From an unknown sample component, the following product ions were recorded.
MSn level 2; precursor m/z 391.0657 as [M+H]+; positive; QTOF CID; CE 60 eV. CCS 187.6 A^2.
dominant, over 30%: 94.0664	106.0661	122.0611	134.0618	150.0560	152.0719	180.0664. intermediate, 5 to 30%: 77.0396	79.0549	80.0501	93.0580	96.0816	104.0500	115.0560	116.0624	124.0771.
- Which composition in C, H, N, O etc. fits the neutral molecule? C18H19BrN2O3
- Best-matching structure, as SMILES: O=C(Nc1cc2c(cc1Br)CCC2)c1coc(C2CCOCC2)n1
